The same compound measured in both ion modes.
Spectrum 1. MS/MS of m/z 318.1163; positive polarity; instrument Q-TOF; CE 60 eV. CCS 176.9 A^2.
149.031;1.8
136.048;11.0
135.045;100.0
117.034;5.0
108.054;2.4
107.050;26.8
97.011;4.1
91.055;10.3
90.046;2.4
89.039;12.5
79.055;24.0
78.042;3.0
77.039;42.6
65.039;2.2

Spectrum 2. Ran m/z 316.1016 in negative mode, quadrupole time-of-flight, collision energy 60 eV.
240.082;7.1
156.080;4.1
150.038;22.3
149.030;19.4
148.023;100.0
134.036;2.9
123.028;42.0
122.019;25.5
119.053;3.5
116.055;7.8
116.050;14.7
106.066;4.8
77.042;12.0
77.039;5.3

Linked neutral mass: 317.1090 from 318.1163 as [M+H]+; 317.1089 from 316.1016 as [M-H]-
formula: C17H19NO3S
fragments: from the [M+H]+ precursor, 135.045 C8H7O2+, 107.050 C7H7O+, 89.039 C7H5+, 79.055 C6H7+, 77.039 C6H5+
smiles: O=C(O)c1cccc(CN2CC(CO)C(c3ccsc3)C2)c1
